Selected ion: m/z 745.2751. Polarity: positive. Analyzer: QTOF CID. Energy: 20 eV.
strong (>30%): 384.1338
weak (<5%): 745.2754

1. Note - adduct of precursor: [2M+Na]+
2. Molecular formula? C21H19N3O3
3. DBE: 14
